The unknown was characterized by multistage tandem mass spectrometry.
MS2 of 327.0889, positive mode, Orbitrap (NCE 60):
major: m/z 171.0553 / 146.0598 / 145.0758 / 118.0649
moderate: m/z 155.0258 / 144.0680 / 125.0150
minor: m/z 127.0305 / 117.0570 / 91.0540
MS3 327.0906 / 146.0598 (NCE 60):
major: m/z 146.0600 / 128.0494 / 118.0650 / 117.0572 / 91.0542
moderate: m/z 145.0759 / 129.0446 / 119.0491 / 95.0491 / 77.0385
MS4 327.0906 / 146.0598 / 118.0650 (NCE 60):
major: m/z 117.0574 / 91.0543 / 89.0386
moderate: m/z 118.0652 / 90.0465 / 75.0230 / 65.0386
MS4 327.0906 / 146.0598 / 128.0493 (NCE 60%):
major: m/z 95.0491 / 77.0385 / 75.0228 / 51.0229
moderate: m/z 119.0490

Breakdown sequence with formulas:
C18H16ClN2O2+, minus C9H8ClNO gives C9H8NO+, minus CO gives C8H8N+
C18H16ClN2O2+, minus C9H8ClNO gives C9H8NO+, minus H2O gives C9H6N+
Adduct: [M+H]+
Formula: C18H15ClN2O2
Smiles: c1ccc2cncc(NC(=O)Cc3cc(Cl)ccc3OC)c2c1
